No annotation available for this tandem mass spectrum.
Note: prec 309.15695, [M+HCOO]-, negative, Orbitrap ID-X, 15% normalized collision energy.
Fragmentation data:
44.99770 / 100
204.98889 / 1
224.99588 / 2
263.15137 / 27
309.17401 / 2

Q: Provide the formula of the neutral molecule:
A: C13H20N4O2
Q: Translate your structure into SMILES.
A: CN(C)C(=O)Cn1cc(NC(=O)C2CC2(C)C)cn1
